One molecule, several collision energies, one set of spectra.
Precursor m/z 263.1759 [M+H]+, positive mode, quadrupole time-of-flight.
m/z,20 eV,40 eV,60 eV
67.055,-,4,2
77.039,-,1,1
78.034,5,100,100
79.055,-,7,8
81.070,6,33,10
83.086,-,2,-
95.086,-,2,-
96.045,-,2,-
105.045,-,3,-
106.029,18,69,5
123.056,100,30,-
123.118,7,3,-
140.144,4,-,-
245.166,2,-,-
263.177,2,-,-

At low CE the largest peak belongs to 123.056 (C6H7N2O+); by high CE, 78.034 (C5H4N+) is largest.
Fragments: 123.056 C6H7N2O+, 106.029 C6H4NO+, 81.070 C6H9+, 78.034 C5H4N+
Formula: C15H22N2O2
Smiles: CC(CO)(NC(=O)c1ccccn1)C1CCCCC1
Name: N-(2-cyclohexyl-1-hydroxypropan-2-yl)pyridine-2-carboxamide
